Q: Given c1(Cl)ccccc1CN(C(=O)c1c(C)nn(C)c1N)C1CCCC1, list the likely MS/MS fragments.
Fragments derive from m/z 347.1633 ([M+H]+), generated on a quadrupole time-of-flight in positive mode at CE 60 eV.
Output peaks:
strong (>30%): [125.016, 138.067]
medium (5-30%): [71.061, 81.045, 89.039, 111.055, 123.044]
